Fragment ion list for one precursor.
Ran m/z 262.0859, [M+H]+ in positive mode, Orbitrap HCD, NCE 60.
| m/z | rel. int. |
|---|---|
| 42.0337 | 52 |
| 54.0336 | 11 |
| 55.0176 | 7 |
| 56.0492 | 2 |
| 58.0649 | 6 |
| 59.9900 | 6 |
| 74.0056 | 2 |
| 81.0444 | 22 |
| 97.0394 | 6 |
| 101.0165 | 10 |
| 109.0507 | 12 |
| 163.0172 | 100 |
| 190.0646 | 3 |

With [M+H]+ as the ion type, we get M = 262.0859 - 1.0073 = 261.0786.
15 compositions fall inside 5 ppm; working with C9H15N3O4S (+1.1 ppm; RDBE 4).
Candidate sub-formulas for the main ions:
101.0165 C3H5N2S+, loss of C6H11NO4
81.0444 C4H5N2+, loss of C5H11NO4S
55.0176 C3H3O+, loss of C6H13N3O3S
54.0336 C3H4N+, loss of C6H12N2O4S
42.0337 C2H4N+, loss of C7H12N2O4S
Substructures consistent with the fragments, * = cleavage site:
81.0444 *c1cn(C)cn1
55.0176 *CCC(*)=O
54.0336 *CN(*)CC
The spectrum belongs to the C9H15N3O4S compound CCN(CCC(=O)O)S(=O)(=O)c1cn(C)cn1.
